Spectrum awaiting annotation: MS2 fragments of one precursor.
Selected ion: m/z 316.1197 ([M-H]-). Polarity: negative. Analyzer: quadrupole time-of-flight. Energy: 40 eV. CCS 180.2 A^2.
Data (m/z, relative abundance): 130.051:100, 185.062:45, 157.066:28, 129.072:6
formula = C17H19NO5
groups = carboxylic acid; amide; benzene ring; morpholine; furan
smiles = Cc1cc2occ(CC(=O)N3CCOCC3C(=O)O)c2cc1C
